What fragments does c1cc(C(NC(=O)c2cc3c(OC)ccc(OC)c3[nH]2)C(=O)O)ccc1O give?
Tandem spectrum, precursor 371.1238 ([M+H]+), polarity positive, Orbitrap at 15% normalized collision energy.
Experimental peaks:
Big peaks [over 30%]: 221.0918 | Mid-size peaks [5 to 30%]: 122.0599,151.0388,178.0862,204.0654 | Small peaks [up to 5%]: 220.0841,325.1177
